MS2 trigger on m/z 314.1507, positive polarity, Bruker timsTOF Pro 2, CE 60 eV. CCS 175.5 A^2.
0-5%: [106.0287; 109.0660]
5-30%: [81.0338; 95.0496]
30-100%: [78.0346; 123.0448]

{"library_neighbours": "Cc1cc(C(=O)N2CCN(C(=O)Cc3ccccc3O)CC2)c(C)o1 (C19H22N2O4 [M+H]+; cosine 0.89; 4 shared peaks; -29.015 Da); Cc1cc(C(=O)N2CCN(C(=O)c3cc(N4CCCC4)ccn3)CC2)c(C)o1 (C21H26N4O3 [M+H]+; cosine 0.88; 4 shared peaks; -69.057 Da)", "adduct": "[M+H]+", "neutral_mass": "313.1426", "formula": "C17H19N3O3", "fragments": "123.0448 C7H7O2+, 106.0287 C6H4NO+, 95.0496 C6H7O+, 81.0338 C5H5O+, 78.0346 C5H4N+", "smiles": "Cc1cc(C(=O)NC2CCN(C(=O)c3ccccn3)C2)c(C)o1", "name": "2,5-dimethyl-N-[1-(pyridine-2-carbonyl)pyrrolidin-3-yl]furan-3-carboxamide"}
